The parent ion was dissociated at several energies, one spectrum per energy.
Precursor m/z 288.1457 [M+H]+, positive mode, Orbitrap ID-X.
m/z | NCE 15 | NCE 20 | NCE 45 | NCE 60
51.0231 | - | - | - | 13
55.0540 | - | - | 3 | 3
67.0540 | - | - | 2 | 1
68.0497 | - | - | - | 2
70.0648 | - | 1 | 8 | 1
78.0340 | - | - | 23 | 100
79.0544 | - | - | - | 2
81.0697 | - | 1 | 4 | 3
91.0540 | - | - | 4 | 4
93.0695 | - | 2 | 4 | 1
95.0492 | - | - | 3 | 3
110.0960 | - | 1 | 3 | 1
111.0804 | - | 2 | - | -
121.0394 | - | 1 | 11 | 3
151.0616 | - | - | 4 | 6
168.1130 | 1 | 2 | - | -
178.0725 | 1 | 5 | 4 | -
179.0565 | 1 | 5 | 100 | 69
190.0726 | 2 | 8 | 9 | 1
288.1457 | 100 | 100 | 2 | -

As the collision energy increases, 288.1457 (C14H18N5O2+) gives way to 78.0340 (C5H4N+) as the dominant ion.
Key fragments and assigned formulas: 78.0340 C5H4N+; 51.0231 C4H3+
Determine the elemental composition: C14H17N5O2
Translate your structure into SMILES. Cn1nnc2c(C(=O)N3CCC4(CCOC4)C3)ccnc21
